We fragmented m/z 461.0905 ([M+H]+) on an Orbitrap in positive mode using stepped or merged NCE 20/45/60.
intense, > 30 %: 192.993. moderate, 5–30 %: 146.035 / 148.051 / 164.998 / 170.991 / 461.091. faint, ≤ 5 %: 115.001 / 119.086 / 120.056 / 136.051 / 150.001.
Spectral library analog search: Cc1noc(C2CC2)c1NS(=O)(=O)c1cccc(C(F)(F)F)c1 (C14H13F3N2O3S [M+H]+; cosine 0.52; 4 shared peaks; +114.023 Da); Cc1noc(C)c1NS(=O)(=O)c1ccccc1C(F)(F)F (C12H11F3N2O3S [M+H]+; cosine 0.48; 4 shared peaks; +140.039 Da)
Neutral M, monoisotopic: 460.0817
From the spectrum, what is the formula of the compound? C21H15F3N4O3S
Identify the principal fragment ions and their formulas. 192.993 C7H4F3OS+; 170.991 C7H4FO2S+; 148.051 C7H6N3O+; 146.035 C7H4N3O+
How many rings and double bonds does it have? 15
What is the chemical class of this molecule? Benzene and substituted derivatives / Trifluoromethylbenzenes
Proposed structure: O=C(NCc1ccc(S(=O)(=O)c2cccc(C(F)(F)F)c2)cc1)c1cnc2[nH]ncc2c1
